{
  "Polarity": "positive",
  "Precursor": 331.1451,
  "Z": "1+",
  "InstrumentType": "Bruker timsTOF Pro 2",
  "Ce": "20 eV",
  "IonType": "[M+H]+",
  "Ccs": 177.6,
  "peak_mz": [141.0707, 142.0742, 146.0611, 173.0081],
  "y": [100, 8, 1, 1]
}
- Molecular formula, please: C21H18N2O2
- Suggested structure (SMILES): O=C1CC(C(=O)NCc2ccc3ccccc3c2)c2ccccc2N1
